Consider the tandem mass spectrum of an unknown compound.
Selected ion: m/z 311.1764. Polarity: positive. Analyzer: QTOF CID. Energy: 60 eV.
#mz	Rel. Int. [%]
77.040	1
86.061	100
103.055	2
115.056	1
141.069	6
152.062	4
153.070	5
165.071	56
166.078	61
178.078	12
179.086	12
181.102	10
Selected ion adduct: [M+H]+
Empirical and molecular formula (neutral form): C19H22N2O2
Resolved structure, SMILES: c1cc(CCNC(=O)C2COCCN2)ccc1-c1ccccc1
Name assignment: N-(2-{[1,1'-biphenyl]-4-yl}ethyl)morpholine-3-carboxamide
